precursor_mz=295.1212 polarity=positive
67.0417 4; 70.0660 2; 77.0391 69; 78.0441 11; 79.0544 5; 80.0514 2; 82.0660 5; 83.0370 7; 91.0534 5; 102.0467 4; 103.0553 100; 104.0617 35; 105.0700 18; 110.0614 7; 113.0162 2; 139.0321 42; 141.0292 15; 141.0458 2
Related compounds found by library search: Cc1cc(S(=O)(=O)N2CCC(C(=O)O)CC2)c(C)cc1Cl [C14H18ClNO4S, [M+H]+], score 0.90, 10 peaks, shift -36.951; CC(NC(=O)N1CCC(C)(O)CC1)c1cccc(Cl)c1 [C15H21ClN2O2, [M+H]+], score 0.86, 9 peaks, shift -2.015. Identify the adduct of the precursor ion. [M+H]+. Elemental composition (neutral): C15H19ClN2O2. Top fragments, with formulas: 139.0321 C8H8Cl+; 103.0553 C8H7+; 77.0391 C6H5+. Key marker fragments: 77.0391 = phenyl; 70.0660 = pyrrolinium (proline/pyrrolidine immonium). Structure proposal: C1(NC(=O)COc2cc(C)c(Cl)c(C)c2)C2CNCC21. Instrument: Bruker timsTOF Pro 2. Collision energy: 60 eV. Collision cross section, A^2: 188.4.
